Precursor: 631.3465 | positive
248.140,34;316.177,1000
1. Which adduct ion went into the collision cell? [2M+H]+
2. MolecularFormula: C16H21N5O2
3. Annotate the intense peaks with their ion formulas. 316.177 C16H22N5O2+, 248.140 C13H18N3O2+
4. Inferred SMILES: CCN1CCN(C(=O)c2ccc(C)[nH]c2=O)CC1c1ncc[nH]1
5. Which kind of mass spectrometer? Bruker timsTOF Pro 2
6. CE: 20 eV
7. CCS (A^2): 256.5
